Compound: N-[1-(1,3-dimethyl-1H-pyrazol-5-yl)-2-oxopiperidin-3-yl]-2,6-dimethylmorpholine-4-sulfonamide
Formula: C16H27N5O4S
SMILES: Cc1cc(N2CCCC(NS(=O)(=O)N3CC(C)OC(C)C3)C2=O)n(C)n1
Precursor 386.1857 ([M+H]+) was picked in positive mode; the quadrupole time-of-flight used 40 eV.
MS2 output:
Masse 271.0874 Int. 100 C10H15N4O3S+
Masse 243.0924 Int. 27 C9H15N4O2S+
Masse 207.1250 Int. 17 C10H15N4O+
Masse 179.1304 Int. 17 C9H15N4+
Masse 112.0875 Int. 10 C5H10N3+
Masse 124.0883 Int. 8 C6H10N3+
Masse 113.0720 Int. 7 C5H9N2O+
Masse 164.1188 Int. 5 C9H14N3+
Masse 162.1035 Int. 4 C9H12N3+
Masse 116.1079 Int. 3 C6H14NO+
Masse 191.1301 Int. 2 C10H15N4+
Masse 138.0670 Int. 2 C6H8N3O+
